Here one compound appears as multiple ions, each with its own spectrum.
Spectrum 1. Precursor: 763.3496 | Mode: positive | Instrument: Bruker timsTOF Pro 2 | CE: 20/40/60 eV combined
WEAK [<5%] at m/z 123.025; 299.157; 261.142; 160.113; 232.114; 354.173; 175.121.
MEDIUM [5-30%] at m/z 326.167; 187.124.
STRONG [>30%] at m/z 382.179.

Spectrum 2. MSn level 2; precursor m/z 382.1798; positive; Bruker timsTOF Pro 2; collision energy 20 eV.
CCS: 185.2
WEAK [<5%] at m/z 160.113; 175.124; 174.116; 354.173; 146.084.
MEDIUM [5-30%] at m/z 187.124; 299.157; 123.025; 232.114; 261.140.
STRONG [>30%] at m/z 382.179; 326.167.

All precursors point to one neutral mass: 381.1712 from 763.3496 as [2M+H]+; 381.1725 from 382.1798 as [M+H]+.
Question: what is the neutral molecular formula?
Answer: C19H20FN7O
Question: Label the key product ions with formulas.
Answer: from the [M+H]+ precursor, 261.140 C15H18FN2O+, 232.114 C14H15FNO+, 123.025 C7H4FO+
Question: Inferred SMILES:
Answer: c1ccc(C(=O)NCC23CCCC2CN(c2ccc4nnnn4n2)C3)c(F)c1
